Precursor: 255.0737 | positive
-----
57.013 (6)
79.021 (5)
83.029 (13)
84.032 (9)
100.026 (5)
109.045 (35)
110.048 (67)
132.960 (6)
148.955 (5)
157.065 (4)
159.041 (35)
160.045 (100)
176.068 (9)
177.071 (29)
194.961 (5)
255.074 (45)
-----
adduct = [M+Na]+
formula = C12H12N2O3
smiles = COc1ccc(C)cc1-n1ccc(C(=O)O)n1
instrument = Orbitrap ID-X, MSn scans merged into one pseudo-MS2
collision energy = stepped or merged NCE 20/30/40/60
